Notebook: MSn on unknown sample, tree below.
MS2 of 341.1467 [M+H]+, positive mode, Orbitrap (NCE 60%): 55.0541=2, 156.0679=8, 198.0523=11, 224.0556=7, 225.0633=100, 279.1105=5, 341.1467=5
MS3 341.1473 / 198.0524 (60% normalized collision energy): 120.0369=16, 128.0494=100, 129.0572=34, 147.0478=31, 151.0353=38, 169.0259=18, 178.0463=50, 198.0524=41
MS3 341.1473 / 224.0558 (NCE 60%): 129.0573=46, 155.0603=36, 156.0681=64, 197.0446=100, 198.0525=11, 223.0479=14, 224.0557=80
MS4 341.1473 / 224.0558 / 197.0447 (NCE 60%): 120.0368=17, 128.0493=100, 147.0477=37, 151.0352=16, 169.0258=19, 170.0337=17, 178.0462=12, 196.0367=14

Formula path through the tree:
C17H20F3N2O2+, minus C7H13NO2 gives C10H7F3N+
C17H20F3N2O2+, minus C6H13O2 gives C11H7F3N2+, minus CHN gives C10H6F3N+
- What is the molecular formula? C17H19F3N2O2
- Annotation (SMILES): C1(OCCO)CCN(c2ccnc3cc(C(F)(F)F)ccc23)CC1
